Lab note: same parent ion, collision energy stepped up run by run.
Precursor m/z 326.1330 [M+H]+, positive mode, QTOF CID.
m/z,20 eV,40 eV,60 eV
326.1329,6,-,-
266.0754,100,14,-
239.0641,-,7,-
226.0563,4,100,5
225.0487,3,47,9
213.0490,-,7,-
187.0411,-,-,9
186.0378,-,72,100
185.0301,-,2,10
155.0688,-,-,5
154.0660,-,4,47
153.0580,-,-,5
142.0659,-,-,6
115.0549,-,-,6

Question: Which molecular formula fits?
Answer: C18H19N3OS
Question: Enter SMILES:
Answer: CC(C)OCc1nc(-c2cn(CCC#N)c3ccccc23)cs1
